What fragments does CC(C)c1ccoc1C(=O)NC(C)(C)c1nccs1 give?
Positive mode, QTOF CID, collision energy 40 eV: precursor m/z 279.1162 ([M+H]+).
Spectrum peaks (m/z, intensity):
86.0069	42	C3H4NS+
98.0065	57
126.0380	999	C6H8NS+
137.0603	52	C8H9O2+
154.0870	20	C8H12NO2+
CCS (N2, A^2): 166.3
